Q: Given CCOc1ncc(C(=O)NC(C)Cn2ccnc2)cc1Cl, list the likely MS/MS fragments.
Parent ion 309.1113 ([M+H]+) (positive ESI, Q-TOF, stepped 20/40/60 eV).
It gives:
72.984 / 15, 127.990 / 23, 155.985 / 77, 184.017 / 9, 213.043 / 35, 241.075 / 100
CCS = 179.5
